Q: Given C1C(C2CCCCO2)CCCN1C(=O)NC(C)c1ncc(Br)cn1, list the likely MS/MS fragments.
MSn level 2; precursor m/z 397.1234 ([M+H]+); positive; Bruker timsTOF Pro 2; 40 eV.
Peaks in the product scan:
184.971: 100 / 170.154: 73 / 168.139: 70 / 151.113: 70 / 152.144: 49 / 196.133: 48 / 110.097: 45 / 227.976: 25
CCS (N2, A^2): 273.6
